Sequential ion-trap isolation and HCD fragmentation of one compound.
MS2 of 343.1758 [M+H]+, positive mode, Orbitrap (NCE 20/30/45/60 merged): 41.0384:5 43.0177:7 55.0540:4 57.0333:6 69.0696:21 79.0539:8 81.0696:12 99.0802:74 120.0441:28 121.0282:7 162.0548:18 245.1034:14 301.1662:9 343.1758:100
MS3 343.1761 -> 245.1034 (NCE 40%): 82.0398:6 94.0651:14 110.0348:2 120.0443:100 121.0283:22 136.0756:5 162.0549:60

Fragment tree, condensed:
C18H23N4O3+ -(C6H10O)-> C12H13N4O2+
{"formula": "C18H22N4O3", "smiles": "CC(=O)Nc1ccc(C(=O)Nc2cnn(CC3CCOCC3)c2)cc1"}
